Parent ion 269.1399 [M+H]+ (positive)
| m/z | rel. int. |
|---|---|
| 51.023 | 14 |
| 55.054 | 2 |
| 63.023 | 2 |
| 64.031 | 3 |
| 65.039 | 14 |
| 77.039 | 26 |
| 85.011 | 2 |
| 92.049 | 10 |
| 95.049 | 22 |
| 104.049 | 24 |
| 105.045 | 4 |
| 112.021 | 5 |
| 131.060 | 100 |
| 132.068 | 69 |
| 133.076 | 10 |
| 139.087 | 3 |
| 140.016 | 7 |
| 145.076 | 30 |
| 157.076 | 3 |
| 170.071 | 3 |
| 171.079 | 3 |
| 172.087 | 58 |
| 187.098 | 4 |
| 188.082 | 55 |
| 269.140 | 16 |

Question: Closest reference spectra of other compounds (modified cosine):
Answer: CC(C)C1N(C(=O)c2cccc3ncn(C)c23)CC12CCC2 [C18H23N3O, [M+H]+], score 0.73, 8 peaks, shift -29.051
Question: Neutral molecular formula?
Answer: C15H16N4O
Question: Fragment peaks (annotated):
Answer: 187.098 C10H11N4+; 145.076 C9H9N2+; 133.076 C8H9N2+; 132.068 C8H8N2+; 131.060 C8H7N2+; 105.045 C6H5N2+; 77.039 C6H5+
Question: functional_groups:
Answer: benzene ring; imidazole
Question: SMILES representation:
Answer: o1nc(Cn2c(C)nc3ccccc32)nc1C1(C)CC1
Question: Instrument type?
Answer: Orbitrap ID-X, MSn scans merged into one pseudo-MS2
Question: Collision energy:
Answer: merged NCE 20/40/45/60
